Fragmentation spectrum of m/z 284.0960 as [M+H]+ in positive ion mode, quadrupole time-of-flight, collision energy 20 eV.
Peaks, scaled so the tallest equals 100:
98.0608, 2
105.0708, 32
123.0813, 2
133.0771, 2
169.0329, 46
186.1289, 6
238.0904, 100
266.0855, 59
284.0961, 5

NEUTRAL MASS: 283.0878
FORMULA: C13H17NO4S
FRAGMENTS: 266.0855 C13H16NO3S+, 238.0904 C12H16NO2S+, 169.0329 C8H9O2S+, 105.0708 C8H9+
NAME: 1-(3-ethylbenzenesulfonyl)pyrrolidine-3-carboxylic acid
SMILES: CCc1cccc(S(=O)(=O)N2CCC(C(=O)O)C2)c1
